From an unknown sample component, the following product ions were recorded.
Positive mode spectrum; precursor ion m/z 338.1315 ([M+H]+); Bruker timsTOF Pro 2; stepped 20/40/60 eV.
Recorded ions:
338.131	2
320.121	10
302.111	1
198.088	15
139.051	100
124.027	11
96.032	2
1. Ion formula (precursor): C16H18F2N3O3+
2. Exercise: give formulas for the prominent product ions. 320.121 C16H16F2N3O2+; 198.088 C8H12N3O3+
3. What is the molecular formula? C16H17F2N3O3
4. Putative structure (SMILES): COc1cc(C(=O)N2CC(O)CC2c2ccc(F)c(F)c2)nn1C
